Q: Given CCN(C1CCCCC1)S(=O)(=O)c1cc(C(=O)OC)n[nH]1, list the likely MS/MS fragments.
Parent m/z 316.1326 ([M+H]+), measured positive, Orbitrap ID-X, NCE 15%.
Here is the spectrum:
234.054   100 [C7H12N3O4S+]
220.039   81 [C6H10N3O4S+]
79.021   16
202.029   3 [C6H8N3O3S+]
83.085   2 [C6H11+]
